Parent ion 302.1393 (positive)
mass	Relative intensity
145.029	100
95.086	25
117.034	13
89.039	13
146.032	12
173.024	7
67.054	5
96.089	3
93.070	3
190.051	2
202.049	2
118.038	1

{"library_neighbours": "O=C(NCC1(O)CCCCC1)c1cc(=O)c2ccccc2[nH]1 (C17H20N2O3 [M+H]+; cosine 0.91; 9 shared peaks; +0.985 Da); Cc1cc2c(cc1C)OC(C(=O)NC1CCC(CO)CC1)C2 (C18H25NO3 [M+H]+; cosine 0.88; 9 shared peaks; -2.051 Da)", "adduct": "[M+H]+", "formula": "C17H19NO4", "fragments": "173.024 C10H5O3+; 145.029 C9H5O2+; 117.034 C8H5O+; 95.086 C7H11+; 93.070 C7H9+; 67.054 C5H7+", "groups": "amide, alcohol, benzene ring", "smiles": "O=c1oc(C(=O)NCC2CCCC(O)C2)cc2ccccc12", "instrument": "Bruker timsTOF Pro 2", "collision_energy": "40 eV", "ccs": "172.9"}
